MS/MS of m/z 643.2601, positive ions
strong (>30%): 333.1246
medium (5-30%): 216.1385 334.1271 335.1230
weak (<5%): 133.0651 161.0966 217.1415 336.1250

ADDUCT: [2M+Na]+
FORMULA: C15H22N2O3S
SMILES: CNS(=O)(=O)CC1CCCN1C(=O)c1ccc(C)c(C)c1
NAME: 1-[1-(3,4-dimethylbenzoyl)pyrrolidin-2-yl]-N-methylmethanesulfonamide
INSTRUMENT: Bruker timsTOF Pro 2
COLLISION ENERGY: stepped 20/40/60 eV
CCS: 250.1
